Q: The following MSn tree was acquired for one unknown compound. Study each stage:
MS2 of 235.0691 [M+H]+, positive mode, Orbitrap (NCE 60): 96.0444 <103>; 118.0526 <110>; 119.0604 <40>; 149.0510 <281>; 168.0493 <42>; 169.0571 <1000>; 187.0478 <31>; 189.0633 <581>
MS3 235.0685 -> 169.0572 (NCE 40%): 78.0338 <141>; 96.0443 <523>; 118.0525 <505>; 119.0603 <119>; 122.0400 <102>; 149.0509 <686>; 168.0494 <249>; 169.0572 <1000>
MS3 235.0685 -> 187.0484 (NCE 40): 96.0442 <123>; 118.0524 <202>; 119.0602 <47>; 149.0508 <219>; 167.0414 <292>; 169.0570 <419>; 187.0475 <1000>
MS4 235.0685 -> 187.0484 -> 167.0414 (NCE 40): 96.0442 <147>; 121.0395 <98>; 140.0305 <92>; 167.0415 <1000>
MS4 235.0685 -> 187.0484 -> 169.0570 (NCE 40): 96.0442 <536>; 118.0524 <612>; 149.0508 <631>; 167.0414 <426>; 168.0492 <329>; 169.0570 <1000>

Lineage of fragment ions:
C9H10F3N2O2+ -(CH3FO2)-> C8H7F2N2+
C9H10F3N2O2+ -(CH4O2)-> C8H6F3N2+ -(FH)-> C8H5F2N2+
formula	C9H9F3N2O2
smiles	O=C(O)C1CCCn2cc(C(F)(F)F)nc21
